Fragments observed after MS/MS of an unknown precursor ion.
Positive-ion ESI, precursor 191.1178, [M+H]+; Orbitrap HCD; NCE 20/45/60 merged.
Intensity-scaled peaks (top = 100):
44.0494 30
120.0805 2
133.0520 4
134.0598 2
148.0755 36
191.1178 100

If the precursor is [M+H]+, then M = 191.1178 - 1.0073 = 190.1105 Da.
Only C11H14N2O satisfies the 5 ppm criterion, deviating by -0.5 ppm (RDBE 6).
Fragment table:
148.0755 C9H10NO+, loss of C2H5N
133.0520 C8H7NO+, loss of C3H8N
44.0494 C2H6N+, loss of C9H9NO
Chemical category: Alkaloids and derivatives > Lupin alkaloids > Cytisine and derivatives
Natural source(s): Laburnum anagyroides, Baptisia australis, Thermopsis lanceolata, Sophora alopecuroides and 85 more
Hit: Cytisine, C11H14N2O, O=c1cccc2n1CC1CNCC2C1
